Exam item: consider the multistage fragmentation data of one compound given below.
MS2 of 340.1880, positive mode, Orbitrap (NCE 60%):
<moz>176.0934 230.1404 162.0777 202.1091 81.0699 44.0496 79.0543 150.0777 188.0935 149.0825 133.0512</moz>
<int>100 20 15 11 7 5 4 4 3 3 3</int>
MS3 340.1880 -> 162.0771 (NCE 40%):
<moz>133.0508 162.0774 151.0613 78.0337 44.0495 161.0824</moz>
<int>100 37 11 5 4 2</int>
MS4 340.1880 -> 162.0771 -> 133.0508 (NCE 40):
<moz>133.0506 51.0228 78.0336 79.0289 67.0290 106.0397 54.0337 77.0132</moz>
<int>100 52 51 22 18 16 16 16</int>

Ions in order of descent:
C17H22N7O+ -(C10H14N2O)-> C7H8N5+ -(CH3N)-> C6H5N4+
ADDUCT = [M+H]+
FORMULA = C17H21N7O
SMILES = c1(N2CCCC(COc3ncc(C)cn3)C2)ncnc2c1cnn2C
